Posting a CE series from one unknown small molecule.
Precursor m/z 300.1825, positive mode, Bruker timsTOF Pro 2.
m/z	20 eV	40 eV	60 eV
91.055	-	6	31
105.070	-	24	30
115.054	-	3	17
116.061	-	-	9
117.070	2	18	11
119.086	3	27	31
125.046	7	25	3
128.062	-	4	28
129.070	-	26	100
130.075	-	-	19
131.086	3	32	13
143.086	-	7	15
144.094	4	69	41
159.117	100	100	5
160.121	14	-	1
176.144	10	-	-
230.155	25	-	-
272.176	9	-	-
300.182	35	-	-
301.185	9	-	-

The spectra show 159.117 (C12H15+) as the strongest signal at low energy, with 129.070 (C10H9+) taking its place at high energy.
In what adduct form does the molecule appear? [M+H]+. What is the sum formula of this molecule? C16H21N5O. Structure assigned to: 1-[2-(3,4-dimethylphenyl)pyrrolidin-1-yl]-3-(2H-1,2,3,4-tetrazol-5-yl)propan-1-one. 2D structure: Cc1ccc(C2CCCN2C(=O)CCc2nn[nH]n2)cc1C.
